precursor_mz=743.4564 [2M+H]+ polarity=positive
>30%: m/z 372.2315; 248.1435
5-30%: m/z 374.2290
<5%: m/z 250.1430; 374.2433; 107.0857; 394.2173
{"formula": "C18H33N3O3S", "fragments": "372.2315 C18H34N3O3S+", "rdbe": "4", "name": "1-[4-(azepane-1-sulfonyl)piperazin-1-yl]-3-cyclopentylpropan-1-one", "smiles": "C1CCCCN(S(=O)(=O)N2CCN(C(=O)CCC3CCCC3)CC2)C1", "instrument": "Bruker timsTOF Pro 2", "collision_energy": "40 eV", "ccs": "286.2"}
